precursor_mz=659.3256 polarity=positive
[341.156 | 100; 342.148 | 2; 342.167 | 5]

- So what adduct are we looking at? [2M+Na]+
- Give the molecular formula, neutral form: C14H21F3N4O
- What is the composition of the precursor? C28H42F6N8NaO2+
- Write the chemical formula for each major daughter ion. 341.156 C14H21F3N4NaO+
- Instrument: Bruker timsTOF Pro 2
- Energy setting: 20 eV
- Collision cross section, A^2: 246.8
